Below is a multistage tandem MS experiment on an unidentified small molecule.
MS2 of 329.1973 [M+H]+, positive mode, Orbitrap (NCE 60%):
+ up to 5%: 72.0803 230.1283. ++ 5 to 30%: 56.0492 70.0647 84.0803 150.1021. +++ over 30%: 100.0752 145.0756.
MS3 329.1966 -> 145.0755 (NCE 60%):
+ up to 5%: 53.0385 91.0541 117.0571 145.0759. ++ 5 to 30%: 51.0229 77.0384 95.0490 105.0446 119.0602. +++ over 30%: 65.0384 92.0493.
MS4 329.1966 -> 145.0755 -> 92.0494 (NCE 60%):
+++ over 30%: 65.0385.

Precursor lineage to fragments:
C18H25N4O2+ -(C9H16N2O2)-> C9H9N2+ -(C3H3N)-> C6H6N+
FORMULA	C18H24N4O2
SMILES	C(C(=O)N1CCCC1)n1c(CN2CCOCC2)nc2ccccc21
